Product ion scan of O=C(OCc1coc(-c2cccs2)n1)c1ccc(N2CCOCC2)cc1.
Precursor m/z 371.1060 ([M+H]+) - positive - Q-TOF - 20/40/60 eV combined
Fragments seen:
mz,Rel. Int.,label
109.011,1.00,
164.017,0.43,C8H6NOS+
190.087,0.40,C11H12NO2+
136.022,0.19,C7H6NS+
327.117,0.05,C18H19N2O2S+
371.107,0.03,C19H19N2O4S+
